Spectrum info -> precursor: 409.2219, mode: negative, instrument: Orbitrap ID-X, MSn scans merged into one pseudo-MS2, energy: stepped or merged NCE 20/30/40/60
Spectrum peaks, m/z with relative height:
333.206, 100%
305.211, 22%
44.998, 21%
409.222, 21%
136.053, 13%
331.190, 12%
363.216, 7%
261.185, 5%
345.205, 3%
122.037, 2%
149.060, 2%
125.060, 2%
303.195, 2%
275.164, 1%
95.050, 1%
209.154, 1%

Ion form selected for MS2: [M+HCOO]-. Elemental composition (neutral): C21H32O5. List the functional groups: ketone; alcohol; steroid-type tetracycle. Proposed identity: Tetrahydrocortisone. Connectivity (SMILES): CC12CCC(O)CC1CCC1C2C(=O)CC2(C)C1CCC2(O)C(=O)CO.
